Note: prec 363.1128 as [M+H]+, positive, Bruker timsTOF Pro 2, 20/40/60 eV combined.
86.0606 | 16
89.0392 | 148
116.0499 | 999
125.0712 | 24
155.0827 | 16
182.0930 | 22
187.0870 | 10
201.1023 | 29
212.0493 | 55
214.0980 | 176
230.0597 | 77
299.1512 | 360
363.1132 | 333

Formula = C16H18N4O4S
Precursor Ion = C16H19N4O4S+
Fragments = 116.0499 C8H6N+, 89.0392 C7H5+
Groups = nitrile; sulfonamide; benzene ring; morpholine
Smiles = C1(c2nnc(CC)o2)CN(S(=O)(=O)Cc2cccc(C#N)c2)CCO1
